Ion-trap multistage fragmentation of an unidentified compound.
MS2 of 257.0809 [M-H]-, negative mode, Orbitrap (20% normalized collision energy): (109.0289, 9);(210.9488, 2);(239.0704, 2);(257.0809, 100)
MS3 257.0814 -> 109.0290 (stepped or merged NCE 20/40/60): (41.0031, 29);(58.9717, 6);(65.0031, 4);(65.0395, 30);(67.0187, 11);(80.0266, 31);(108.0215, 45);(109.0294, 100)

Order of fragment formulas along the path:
C15H13O4- -(C9H8O2)-> C6H5O2-
1. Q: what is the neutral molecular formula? C15H14O4
2. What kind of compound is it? Phenylpropanoids and polyketides > Alpha-methyldeoxybenzoin flavonoids
3. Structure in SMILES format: CC(C(=O)c1ccc(O)cc1O)c1ccc(O)cc1
4. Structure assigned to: O-Desmethylangolensin
